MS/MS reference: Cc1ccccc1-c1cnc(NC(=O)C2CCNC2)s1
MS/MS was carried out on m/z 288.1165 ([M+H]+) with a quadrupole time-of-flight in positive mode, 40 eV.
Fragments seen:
abundant, > 30 %: 191.064 [C10H11N2S+] 98.060 [C5H8NO+] 203.064 [C11H11N2S+] 70.066 [C4H8N+]
less abundant, 5–30 %: 149.042 217.044 [C11H9N2OS+] 115.055 134.019 116.062 69.034 [C4H5O+] 193.061
low abundance, ≤ 5 %: 259.091 [C14H15N2OS+]
CCS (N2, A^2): 173.0
